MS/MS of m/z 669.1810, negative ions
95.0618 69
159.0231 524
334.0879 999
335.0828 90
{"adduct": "[2M-H]-", "formula": "C15H17N3O4S", "smiles": "Cc1nn(C)cc1S(=O)(=O)N1Cc2ccccc2CC1C(=O)O", "instrument": "Bruker timsTOF Pro 2", "collision_energy": "20/40/60 eV combined", "ccs": "240.1"}
